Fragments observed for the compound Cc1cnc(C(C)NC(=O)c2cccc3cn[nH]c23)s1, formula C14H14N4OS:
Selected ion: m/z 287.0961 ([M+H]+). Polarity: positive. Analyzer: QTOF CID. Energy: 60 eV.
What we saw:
mass/charge	relative abundance	ion
73.012	18
90.035	100
117.045	71	C7H5N2+
126.038	33	C6H8NS+
145.041	36	C8H5N2O+
